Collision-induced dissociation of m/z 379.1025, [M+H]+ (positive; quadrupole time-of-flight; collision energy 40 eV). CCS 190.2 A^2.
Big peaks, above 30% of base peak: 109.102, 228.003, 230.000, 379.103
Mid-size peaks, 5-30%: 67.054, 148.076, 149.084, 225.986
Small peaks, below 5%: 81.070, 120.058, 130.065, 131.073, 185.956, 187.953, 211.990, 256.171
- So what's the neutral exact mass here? 378.0943
- Formula, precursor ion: C18H24BrN2O2+
- Exercise: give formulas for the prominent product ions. 228.003 C9H11BrNO+; 149.084 C9H11NO+; 148.076 C9H10NO+; 109.102 C8H13+; 67.054 C5H7+
- m/z 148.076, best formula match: C9H10NO+
- Seeing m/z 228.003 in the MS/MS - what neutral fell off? C9H13NO
- Which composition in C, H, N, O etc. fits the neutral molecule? C18H23BrN2O2
- What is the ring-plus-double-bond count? 8
- Structural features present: amide, pyridine, aryl bromide
- Please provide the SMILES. O=C(NC12CCC(CC1)CC2)C1CCOC1c1cncc(Br)c1
